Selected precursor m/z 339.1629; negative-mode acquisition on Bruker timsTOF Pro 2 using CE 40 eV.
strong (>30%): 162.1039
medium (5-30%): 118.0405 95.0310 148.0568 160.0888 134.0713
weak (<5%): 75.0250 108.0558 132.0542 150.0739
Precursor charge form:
[M-H]-
Elemental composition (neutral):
C19H21FN4O
Proposed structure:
c1c(F)cccc1C1CC1NC(=O)Nc1cccnc1N1CCCC1
